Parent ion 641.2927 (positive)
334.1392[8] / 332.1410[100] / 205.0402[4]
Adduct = [2M+Na]+
Formula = C15H23N3O2S
Smiles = Cc1cc(C(=O)NC(C)(C)C(=O)NCC2CCCC2)ns1
Instrument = Bruker timsTOF Pro 2
Collision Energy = 20/40/60 eV combined
Ccs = 258.1
